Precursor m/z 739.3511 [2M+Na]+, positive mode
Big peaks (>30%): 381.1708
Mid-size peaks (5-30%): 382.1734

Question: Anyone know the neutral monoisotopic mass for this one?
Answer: 358.1805
Question: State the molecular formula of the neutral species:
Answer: C19H23FN4O2
Question: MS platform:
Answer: Bruker timsTOF Pro 2
Question: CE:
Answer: 40 eV
Question: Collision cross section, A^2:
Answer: 257.7
